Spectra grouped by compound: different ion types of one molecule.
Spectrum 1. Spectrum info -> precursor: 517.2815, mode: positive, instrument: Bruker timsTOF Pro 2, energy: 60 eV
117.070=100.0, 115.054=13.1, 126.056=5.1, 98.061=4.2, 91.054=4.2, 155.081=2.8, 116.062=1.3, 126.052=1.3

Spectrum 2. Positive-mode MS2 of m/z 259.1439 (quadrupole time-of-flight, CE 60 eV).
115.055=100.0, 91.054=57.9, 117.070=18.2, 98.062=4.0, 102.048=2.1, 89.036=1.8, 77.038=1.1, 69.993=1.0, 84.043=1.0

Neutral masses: 258.1371 from 517.2815 as [2M+H]+, 258.1366 from 259.1439 as [M+H]+.
Q: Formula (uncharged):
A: C15H18N2O2
Q: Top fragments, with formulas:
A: from the [M+H]+ precursor, 117.070 C9H9+, 115.055 C9H7+, 98.062 C5H8NO+, 91.054 C7H7+
Q: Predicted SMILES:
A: C(=CCNC(=O)C1CC(=O)N(C)C1)c1ccccc1
